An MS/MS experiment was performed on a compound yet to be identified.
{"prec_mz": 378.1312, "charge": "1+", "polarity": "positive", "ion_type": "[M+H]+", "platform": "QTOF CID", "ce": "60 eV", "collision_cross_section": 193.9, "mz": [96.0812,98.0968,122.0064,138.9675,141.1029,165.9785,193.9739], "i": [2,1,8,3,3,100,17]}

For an [M+H]+ ion, the uncharged species has mass 378.1312 - 1.0073 = 377.1239 Da.
Of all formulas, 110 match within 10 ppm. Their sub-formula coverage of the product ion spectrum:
C14H20FN3O8 +1.3 ppm, 94%
C18H23N3O2S2 +2.0 ppm, 100%
C14H19F3N5O2P +2.9 ppm, 98%
Tied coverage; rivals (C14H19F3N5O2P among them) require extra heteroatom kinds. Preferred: C18H23N3O2S2, +2.0 ppm, RDBE 9.
Observed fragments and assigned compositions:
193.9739 C8H4NOS2+, loss of C10H20N2O
165.9785 C7H4NS2+, loss of C11H20N2O2
Substructure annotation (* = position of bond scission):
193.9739 *C(=O)c1cnc(-c2ccsc2)s1
165.9785 *c1cnc(-c2ccsc2)s1
Structure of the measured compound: N-({1-[2-(thiophen-3-yl)-1,3-thiazole-5-carbonyl]piperidin-3-yl}methyl)butanamide, C18H23N3O2S2, CCCC(=O)NCC1CCCN(C(=O)c2cnc(-c3ccsc3)s2)C1.
